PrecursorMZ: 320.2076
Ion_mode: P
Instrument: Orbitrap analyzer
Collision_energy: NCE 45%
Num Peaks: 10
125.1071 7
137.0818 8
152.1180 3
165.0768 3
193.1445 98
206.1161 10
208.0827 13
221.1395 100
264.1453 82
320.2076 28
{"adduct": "[M+H]+", "formula": "C16H25N5O2", "smiles": "CC(C)CN1CCn2c1nc1c2c(=O)n(CC(C)C)c(=O)n1C"}
